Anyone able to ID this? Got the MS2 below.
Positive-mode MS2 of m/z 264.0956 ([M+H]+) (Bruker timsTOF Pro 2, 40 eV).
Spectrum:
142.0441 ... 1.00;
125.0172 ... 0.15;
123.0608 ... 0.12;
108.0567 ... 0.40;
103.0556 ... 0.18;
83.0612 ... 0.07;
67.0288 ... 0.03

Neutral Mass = 263.0892
Precursor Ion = C13H15FN3S+
Fragments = 142.0441 C5H8N3S+, 125.0172 C5H5N2S+, 123.0608 C8H8F+, 108.0567 C5H6N3+, 103.0556 C8H7+
Formula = C13H14FN3S
Rdbe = 8
Groups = aniline nitrogen, thioether, benzene ring, pyrimidine, aryl fluoride
Smiles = Cc1cc(N)nc(SC(C)c2ccc(F)cc2)n1
Name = 2-{[1-(4-fluorophenyl)ethyl]sulfanyl}-6-methylpyrimidin-4-amine
